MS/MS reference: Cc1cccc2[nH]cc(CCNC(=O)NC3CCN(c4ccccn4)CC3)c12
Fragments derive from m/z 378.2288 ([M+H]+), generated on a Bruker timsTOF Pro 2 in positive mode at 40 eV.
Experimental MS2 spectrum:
# Dominant (above 30% of base peak)
107.061 [C6H7N2+] 158.097 [C11H12N+] 161.108 [C10H13N2+] 204.114 [C11H14N3O+]
# Intermediate (5-30%)
133.077 [C8H9N2+]
# Minor (below 5%)
78.035 [C5H4N+] 143.074 [C10H9N+] 178.135 [C10H16N3+]
